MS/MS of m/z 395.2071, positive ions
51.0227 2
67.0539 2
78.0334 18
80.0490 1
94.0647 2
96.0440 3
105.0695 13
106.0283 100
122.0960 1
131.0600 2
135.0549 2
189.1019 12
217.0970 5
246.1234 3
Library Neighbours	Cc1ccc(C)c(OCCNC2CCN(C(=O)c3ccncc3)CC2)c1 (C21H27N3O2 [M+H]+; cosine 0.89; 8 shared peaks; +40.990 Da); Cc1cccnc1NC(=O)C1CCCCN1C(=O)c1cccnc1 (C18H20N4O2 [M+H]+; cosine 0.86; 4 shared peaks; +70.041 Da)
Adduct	[M+H]+
Candidate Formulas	C18H30F3N2O2P (+0.3 ppm), C22H26N4O3 (-1.7 ppm), C15H26N10OS (-3.4 ppm); 36 CHNOPSFCl formulas within 5 ppm
Formula	C22H26N4O3
Groups	amide; benzene ring; pyridine; piperidine
Smiles	O=C(CNC(=O)C1CCCN(C(=O)c2ccncc2)C1)NCCc1ccccc1
Name	N-(2-phenylethyl)-2-{[1-(pyridine-4-carbonyl)piperidin-3-yl]formamido}acetamide
Instrument	Orbitrap ID-X
Collision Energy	NCE 60
